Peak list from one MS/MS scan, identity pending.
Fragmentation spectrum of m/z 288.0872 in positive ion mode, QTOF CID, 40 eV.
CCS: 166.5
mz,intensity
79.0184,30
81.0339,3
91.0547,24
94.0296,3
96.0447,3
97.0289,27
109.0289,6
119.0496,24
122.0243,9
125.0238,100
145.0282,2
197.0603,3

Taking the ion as [M+H]+, the neutral mass is 288.0872 - 1.0073 = 287.0799 Da.
The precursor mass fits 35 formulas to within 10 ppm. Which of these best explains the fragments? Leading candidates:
C8H13N7O3S -0.5 ppm, 100%
C15H13NO5 +1.9 ppm, 100%
C10H14ClN5O3 +4.9 ppm, 100%
C9H14N5O4P +5.5 ppm, 100%
C8H10FN7O4 +7.3 ppm, 100%
Candidate C15H13NO5 preferred (+1.9 ppm, RDBE 10); candidates such as C8H13N7O3S achieve the same coverage only with more heteroatom kinds.
Main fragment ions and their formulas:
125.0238 C6H5O3+, loss of C9H9NO2
122.0243 C6H4NO2+, loss of C9H10O3
119.0496 C8H7O+, loss of C7H7NO4
109.0289 C6H5O2+, loss of C9H9NO3
97.0289 C5H5O2+, loss of C10H9NO3
96.0447 C5H6NO+, loss of C10H8O4
91.0547 C7H7+, loss of C8H7NO5; benzyl/tropylium
81.0339 C5H5O+, loss of C10H9NO4
79.0184 C5H3O+, loss of C10H11NO4
Structural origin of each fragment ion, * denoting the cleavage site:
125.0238 *Cc1ccc(C(=O)O)o1
119.0496 *C1Cc2ccccc2O1
109.0289 *Cc1ccc(C(*)=O)o1
97.0289 *C(=O)c1ccc(*)o1
Taken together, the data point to O=C(O)c1ccc(CNC(=O)C2Cc3ccccc3O2)o1 (C15H13NO5).
